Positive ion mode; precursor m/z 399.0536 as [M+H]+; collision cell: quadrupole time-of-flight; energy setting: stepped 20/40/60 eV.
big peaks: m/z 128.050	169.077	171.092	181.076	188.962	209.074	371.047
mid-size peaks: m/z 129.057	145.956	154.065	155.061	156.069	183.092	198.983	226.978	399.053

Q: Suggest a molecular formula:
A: C18H12Cl2N6O
Q: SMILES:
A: Cc1c(C(=O)Nc2cc(Cl)c(Cl)cn2)nnn1-c1cccc2cccnc12
Q: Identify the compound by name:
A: N-(4,5-dichloropyridin-2-yl)-5-methyl-1-(quinolin-8-yl)-1H-1,2,3-triazole-4-carboxamide
